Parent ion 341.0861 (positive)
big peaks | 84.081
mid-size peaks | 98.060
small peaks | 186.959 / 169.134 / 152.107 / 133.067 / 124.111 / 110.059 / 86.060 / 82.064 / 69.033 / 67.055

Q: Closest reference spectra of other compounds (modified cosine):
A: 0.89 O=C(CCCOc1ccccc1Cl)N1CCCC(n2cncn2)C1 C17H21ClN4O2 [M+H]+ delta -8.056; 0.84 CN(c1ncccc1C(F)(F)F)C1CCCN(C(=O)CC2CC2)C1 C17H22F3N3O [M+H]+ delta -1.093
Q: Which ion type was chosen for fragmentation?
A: [M+H]+
Q: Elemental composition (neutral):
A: C15H21BrN2O2
Q: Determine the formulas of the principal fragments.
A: 98.060 C5H8NO+; 84.081 C5H10N+; 67.055 C5H7+
Q: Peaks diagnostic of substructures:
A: 84.081 = tetrahydropyridinium (piperidine type)
Q: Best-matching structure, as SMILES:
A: NC1CCCN(C(=O)CCCOc2ccccc2Br)C1
Q: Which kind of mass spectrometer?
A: Bruker timsTOF Pro 2
Q: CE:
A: 60 eV
Q: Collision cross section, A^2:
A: 163.7
